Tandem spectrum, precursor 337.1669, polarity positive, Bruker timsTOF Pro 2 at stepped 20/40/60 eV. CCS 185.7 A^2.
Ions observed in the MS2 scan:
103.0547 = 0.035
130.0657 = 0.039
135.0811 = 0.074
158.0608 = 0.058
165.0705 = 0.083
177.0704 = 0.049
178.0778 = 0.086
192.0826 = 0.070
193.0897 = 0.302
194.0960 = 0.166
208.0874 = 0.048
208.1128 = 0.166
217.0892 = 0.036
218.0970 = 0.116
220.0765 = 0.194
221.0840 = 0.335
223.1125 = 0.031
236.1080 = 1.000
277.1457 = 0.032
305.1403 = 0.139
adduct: [M+H]+
formula: C19H20N4O2
rdbe: 12
groups: amide; methoxy; benzene ring
smiles: c1cc(Cn2cncn2)cc(NC(=O)C(C)(OC)c2ccccc2)c1
